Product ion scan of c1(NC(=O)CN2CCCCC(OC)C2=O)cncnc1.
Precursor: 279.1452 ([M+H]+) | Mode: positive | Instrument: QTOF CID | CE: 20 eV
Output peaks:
w [below 5%]:
96.056 [C4H6N3+] / 96.081 [C6H10N+]
m [5-30%]:
98.097 [C6H12N+] / 219.125 [C11H15N4O+] / 279.145 [C13H19N4O3+]
s [above 30% of base peak]:
128.108 [C7H14NO+] / 156.103 [C8H14NO2+] / 184.097 [C9H14NO3+]
